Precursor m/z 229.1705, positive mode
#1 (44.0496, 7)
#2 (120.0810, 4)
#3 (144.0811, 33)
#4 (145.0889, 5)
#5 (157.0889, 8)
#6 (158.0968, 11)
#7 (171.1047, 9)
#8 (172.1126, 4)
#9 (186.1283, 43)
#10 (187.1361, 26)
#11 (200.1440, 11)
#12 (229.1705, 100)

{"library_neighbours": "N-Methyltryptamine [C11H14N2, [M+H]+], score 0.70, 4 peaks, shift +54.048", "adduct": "[M+H]+", "formula": "C15H20N2", "fragments": "200.1440 C14H18N+; 187.1361 C13H17N+; 186.1283 C13H16N+; 158.0968 C11H12N+; 144.0811 C10H10N+", "groups": "secondary amine; aniline nitrogen; benzene ring", "smiles": "c1cc2c3c(c1)C1CCCC1CN3CCNC2", "name": "Vabicaserin", "instrument": "Orbitrap ID-X", "collision_energy": "NCE 20/45/60 merged"}
